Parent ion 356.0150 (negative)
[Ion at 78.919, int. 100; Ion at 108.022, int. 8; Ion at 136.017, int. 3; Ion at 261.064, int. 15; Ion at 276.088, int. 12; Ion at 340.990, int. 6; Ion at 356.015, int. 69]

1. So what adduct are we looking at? [M-H]-
2. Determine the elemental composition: C14H16BrNO5
3. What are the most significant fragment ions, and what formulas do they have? 276.088 C14H14NO5-, 261.064 C13H11NO5-, 78.919 Br-
4. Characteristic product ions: 78.919 = bromide
5. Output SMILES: COc1cc(Br)c(CNC(=O)C2CC2C(=O)O)cc1OC
6. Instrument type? Bruker timsTOF Pro 2
7. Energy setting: 20/40/60 eV combined
8. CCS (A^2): 173.0
